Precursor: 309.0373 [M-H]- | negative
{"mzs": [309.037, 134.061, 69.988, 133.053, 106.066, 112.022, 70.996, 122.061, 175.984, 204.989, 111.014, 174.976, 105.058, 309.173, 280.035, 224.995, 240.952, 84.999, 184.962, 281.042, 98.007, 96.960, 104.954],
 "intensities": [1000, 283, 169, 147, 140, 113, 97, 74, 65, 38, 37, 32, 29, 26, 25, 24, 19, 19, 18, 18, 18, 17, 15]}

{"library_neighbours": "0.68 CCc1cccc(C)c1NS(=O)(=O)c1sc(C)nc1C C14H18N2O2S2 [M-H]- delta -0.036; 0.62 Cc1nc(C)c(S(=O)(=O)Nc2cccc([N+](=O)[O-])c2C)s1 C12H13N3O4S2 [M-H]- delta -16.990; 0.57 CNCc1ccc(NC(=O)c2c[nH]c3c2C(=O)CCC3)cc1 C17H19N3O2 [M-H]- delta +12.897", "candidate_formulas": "C13H14N2O3S2 (0.0 ppm), C13H9ClF2N4O (+4.1 ppm), C8H14F4N2O2S2 (+4.2 ppm); 42 CHNOPSFCl formulas within 5 ppm", "formula": "C13H14N2O3S2", "rdbe": "8", "smiles": "Cc1nc(C)c(S(=O)(=O)Nc2ccc3c(c2)COC3)s1", "instrument": "Orbitrap ID-X", "collision_energy": "NCE 20/45/60 merged"}
